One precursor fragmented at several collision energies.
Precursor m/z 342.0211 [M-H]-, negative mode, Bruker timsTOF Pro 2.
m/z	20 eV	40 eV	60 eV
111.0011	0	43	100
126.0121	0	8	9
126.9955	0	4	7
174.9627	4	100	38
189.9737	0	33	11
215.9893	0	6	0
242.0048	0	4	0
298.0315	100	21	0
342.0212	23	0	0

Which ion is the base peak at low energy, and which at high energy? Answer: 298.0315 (C13H13ClNO3S-) and 111.0011 (C6H4Cl-), respectively.
Q: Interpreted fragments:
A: 298.0315 C13H13ClNO3S-; 189.9737 C6H5ClNO2S-; 174.9627 C6H4ClO2S-; 111.0011 C6H4Cl-
Q: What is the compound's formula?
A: C14H14ClNO5S
Q: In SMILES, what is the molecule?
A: O=C(O)c1ccc(S(=O)(=O)NC2CC3OC2C2CC32)c(Cl)c1
